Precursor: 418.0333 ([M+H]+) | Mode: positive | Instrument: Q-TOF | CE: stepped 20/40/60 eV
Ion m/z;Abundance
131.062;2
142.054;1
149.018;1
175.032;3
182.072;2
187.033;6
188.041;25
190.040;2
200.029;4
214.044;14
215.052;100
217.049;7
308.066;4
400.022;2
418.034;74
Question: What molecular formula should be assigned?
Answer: C18H12FN3O4S2
Question: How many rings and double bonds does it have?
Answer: 14
Question: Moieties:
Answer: carboxylic acid, aniline nitrogen, sulfonamide, benzene ring, imidazole, thiazole, aryl fluoride
Question: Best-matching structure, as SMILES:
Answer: c1cc(-c2cn3ccsc3n2)ccc1NS(=O)(=O)c1ccc(F)c(C(=O)O)c1
